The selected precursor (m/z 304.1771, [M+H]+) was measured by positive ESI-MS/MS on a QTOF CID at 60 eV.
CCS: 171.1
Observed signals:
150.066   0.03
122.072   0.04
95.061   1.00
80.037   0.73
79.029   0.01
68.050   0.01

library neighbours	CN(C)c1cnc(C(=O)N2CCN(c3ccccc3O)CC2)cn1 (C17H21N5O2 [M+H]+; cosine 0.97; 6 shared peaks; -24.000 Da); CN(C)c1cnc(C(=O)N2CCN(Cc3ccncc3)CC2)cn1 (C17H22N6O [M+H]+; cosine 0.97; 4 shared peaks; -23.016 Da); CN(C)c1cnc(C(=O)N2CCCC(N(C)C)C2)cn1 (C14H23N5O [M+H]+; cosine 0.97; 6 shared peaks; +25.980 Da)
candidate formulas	C15H21N5O2 (+1.0 ppm), C15H29NOS2 (+2.5 ppm), C12H22FN5O3 (-2.8 ppm), C13H20F3N5 (+9.0 ppm), C15H26FNO2S (+9.9 ppm); 14 CHNOPSFCl formulas within 10 ppm
formula	C15H21N5O2
fragments	122.072 C6H8N3+; 95.061 C5H7N2+; 80.037 C4H4N2+
groups	amide, lactam, pyrrolidine
name	1'-[5-(dimethylamino)pyrazine-2-carbonyl]-[1,3'-bipyrrolidin]-2-one
smiles	CN(C)c1cnc(C(=O)N2CCC(N3CCCC3=O)C2)cn1
